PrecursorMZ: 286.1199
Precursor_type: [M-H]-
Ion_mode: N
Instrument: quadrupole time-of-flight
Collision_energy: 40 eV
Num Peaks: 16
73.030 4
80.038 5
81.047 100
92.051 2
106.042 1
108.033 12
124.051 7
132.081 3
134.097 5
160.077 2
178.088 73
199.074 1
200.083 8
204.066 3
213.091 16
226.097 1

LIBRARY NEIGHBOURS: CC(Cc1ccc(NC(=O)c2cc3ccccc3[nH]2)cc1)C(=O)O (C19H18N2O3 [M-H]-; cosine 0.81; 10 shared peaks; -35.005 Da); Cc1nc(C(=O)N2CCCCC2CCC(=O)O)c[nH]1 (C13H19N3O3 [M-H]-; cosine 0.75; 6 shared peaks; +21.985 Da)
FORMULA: C15H17N3O3
FRAGMENTS: 200.083 C11H10N3O-; 178.088 C10H12NO2-; 124.051 C5H6N3O-; 108.033 C5H4N2O-; 81.047 C4H5N2-
SMILES: Cc1nc(C(=O)Nc2ccc(CC(C)C(=O)O)cc2)c[nH]1
